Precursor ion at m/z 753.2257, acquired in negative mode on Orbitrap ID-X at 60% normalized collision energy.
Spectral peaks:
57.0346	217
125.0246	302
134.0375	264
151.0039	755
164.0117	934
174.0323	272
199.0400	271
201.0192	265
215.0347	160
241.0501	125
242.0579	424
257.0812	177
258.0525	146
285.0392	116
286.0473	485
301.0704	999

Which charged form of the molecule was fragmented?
[M-H]-
What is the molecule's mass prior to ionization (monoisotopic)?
754.2320
Give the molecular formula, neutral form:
C34H42O19
What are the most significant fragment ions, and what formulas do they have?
301.0704 C16H13O6-, 164.0117 C8H4O4-, 151.0039 C7H3O4-
Sum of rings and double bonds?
14
Structure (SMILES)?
OC1C(O)C(COC(=O)CC(C)(O)CC(=O)O)OC(Oc2cc(O)c3c(c2)OC(c2ccc(O)c(OC)c2)CC3=O)C1OC1OC(C)C(O)C(O)C1O
